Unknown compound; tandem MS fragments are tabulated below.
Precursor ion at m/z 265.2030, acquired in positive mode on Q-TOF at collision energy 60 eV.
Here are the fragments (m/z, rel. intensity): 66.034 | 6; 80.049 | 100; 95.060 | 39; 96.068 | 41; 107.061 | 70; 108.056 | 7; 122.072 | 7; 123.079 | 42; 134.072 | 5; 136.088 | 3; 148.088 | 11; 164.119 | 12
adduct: [M+H]+
formula: C14H24N4O
smiles: Cc1cnc(C)c(NCC(C)N2CCOCC2C)n1
